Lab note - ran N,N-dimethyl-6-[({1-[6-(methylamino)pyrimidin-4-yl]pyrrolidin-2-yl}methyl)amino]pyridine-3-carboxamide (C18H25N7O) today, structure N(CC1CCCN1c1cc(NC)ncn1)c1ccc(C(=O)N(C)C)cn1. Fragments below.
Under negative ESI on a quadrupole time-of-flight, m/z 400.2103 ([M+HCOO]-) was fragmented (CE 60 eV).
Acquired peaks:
122.073: I = 10 = C6H8N3-
123.066: I = 13 = C5H7N4-
148.053: I = 18 = C7H6N3O-
160.085: I = 10
162.080: I = 12 = C7H8N5-
164.083: I = 100 = C8H10N3O-
189.114: I = 9 = C10H13N4-
230.134: I = 10
Ion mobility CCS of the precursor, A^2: 201.2
